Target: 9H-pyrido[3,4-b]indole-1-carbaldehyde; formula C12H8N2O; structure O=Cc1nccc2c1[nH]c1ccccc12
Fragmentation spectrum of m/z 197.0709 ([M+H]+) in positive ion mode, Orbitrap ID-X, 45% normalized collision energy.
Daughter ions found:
W, 0-5%	142.0651
M, 5-30%	115.0540	140.0493	168.0679
S, 30-100%	167.0601	169.0758	185.0707	197.0705
